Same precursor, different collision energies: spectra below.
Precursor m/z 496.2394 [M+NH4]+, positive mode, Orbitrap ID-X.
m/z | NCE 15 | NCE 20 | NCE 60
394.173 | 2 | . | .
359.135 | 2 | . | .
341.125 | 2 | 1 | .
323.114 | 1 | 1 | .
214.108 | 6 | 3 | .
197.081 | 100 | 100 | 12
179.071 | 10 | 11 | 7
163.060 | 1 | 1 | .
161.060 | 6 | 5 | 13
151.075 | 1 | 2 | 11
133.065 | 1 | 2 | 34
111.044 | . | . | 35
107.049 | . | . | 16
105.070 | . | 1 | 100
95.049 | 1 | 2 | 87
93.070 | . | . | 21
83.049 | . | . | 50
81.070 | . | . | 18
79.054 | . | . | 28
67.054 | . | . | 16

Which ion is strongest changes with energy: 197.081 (C10H13O4+) at the low end, 105.070 (C8H9+) at the high end.
Question: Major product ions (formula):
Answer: 197.081 C10H13O4+; 179.071 C10H11O3+; 161.060 C10H9O2+; 151.075 C9H11O2+; 133.065 C9H9O+; 111.044 C6H7O2+; 107.049 C7H7O+; 105.070 C8H9+
Question: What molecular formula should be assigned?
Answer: C21H34O12
Question: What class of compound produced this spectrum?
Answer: Lipids and lipid-like molecules > Prenol lipids > Terpene glycosides
Question: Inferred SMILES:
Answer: CC(C)CC(=O)OC1OC=C(COC2OC(CO)C(O)C(O)C2O)C2CC(O)C(O)(CO)C12
Question: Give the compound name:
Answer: Kanokoside B
Question: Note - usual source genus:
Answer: Viburnum
